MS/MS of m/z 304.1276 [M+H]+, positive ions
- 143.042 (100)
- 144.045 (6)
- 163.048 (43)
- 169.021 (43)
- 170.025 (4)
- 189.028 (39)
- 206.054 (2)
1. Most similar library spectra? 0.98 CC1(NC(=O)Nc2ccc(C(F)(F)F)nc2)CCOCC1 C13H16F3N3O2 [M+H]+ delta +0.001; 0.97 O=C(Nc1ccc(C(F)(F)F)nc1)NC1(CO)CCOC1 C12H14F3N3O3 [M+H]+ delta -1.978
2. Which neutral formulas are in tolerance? C16H18FN3S (-0.7 ppm), C13H16F3N3O2 (+2.8 ppm), C12H21ClF3NO2 (-3.2 ppm), C11H21N5OS2 (+5.2 ppm), C9H23Cl2N5O2 (-8.4 ppm); 32 CHNOPSFCl formulas within 10 ppm
3. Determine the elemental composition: C13H16F3N3O2
4. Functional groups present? alcohol; urea; pyridine; trifluoromethyl
5. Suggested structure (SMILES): O=C(Nc1ccc(C(F)(F)F)nc1)NC1(CO)CCCC1
6. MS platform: Bruker timsTOF Pro 2
7. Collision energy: 40 eV
8. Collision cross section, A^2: 167.8
